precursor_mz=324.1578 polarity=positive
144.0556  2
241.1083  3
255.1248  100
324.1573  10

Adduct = [M+H]+
Candidate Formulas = C14H26ClNO5 (+1.8 ppm), C15H22ClN5O (-2.4 ppm), C16H17N7O (+3.3 ppm); 34 CHNOPSFCl formulas within 10 ppm
Formula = C16H17N7O
Fragments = 255.1248 C14H15N4O+
Rdbe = 12
Smiles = O=C(c1cc(-n2cccn2)ccn1)N1CCCC1Cn1ccnn1
Instrument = Bruker timsTOF Pro 2
Collision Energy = 20 eV
Ccs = 171.4
